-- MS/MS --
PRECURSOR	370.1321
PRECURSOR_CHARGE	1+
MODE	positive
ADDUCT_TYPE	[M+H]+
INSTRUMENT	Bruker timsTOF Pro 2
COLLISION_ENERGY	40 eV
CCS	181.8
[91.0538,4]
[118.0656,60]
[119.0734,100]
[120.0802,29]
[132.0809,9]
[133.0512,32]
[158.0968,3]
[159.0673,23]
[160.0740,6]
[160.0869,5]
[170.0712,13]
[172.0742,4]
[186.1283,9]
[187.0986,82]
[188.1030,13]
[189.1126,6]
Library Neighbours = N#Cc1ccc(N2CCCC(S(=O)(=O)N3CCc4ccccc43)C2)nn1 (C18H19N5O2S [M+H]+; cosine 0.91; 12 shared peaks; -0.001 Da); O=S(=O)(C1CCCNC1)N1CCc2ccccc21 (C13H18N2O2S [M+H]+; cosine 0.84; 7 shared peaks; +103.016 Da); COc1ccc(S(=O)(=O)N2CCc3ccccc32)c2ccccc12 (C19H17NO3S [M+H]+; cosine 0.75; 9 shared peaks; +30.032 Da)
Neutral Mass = 369.1259
Formula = C18H19N5O2S
Smiles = N#Cc1nccnc1N1CCCC(S(=O)(=O)N2CCc3ccccc32)C1
